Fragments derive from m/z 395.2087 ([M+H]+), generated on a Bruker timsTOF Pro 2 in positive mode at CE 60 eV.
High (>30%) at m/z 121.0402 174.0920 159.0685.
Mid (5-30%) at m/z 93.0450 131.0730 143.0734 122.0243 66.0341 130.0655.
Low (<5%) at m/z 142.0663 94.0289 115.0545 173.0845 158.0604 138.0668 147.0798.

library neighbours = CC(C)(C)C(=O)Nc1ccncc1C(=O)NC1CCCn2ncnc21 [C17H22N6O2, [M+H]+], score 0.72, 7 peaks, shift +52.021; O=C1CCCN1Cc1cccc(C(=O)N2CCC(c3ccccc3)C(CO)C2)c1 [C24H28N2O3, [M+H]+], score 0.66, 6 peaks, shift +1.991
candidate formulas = C22H26N4O3 (+2.4 ppm), C21H30O7 (+5.8 ppm), C21H31ClF4 (-9.2 ppm); 71 CHNOPSFCl formulas within 10 ppm
formula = C22H26N4O3
smiles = COc1ccc2[nH]cc(CCNC(=O)c3ccc(NC(=O)C(C)(C)C)nc3)c2c1
name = 6-(2,2-dimethylpropanamido)-N-[2-(5-methoxy-1H-indol-3-yl)ethyl]pyridine-3-carboxamide
